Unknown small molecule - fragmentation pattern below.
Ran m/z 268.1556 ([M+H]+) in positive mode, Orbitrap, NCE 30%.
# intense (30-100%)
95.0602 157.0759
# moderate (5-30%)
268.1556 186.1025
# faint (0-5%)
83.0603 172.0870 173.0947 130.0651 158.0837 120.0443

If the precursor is [M+H]+, then M = 268.1556 - 1.0073 = 267.1483 Da.
Candidates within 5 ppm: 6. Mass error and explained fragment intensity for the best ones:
C15H17N5 -0.3 ppm, 99%
C7H21N7O2S +2.2 ppm, 2%
C12H18FN5O -4.5 ppm, 60%
best_formula=C15H17N5 ppm_error=-0.3 rdbe=10
Top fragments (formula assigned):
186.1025 C11H12N3+, loss of C4H6N2
173.0947 C10H11N3+, loss of C5H7N2
172.0870 C10H10N3+, loss of C5H8N2
157.0759 C10H9N2+, loss of C5H9N3
95.0602 C5H7N2+, loss of C10H11N3
83.0603 C4H7N2+, loss of C11H11N3
Cleavage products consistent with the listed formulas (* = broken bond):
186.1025 *CNCc1ccc(-n2ccnc2)cc1
173.0947 *NCc1ccc(-n2ccnc2)cc1
172.0870 *NCc1ccc(-n2ccnc2)cc1
157.0759 *Cc1ccc(-n2ccnc2)cc1
Our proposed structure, Cn1ccnc1CNCc1ccc(-n2ccnc2)cc1, matches the formula C15H17N5.
